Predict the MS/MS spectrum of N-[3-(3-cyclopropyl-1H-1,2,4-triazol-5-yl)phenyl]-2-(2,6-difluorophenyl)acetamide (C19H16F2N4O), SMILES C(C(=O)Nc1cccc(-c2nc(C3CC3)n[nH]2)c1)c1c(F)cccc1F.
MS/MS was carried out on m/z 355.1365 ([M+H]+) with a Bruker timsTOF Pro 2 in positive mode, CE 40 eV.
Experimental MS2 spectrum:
m/z 83.0607 Th / 3; 119.0609 Th / 6; 127.0360 Th / 25 = C7H5F2+; 134.0720 Th / 4; 173.0917 Th / 4; 200.1064 Th / 15; 201.1141 Th / 100; 202.0981 Th / 3; 273.0841 Th / 3; 355.1377 Th / 39 = C19H17F2N4O+.
Collision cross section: 190.3
